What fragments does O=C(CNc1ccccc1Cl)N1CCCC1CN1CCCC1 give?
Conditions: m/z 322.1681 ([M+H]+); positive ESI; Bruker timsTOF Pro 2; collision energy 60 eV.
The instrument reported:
67.0540 3
77.0387 25
82.0652 10
84.0809 100
96.0812 6
104.0492 5
105.0577 4
112.0759 72
117.0575 3
125.1073 5
140.0265 89
179.0371 3
195.1497 4
CCS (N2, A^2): 171.9
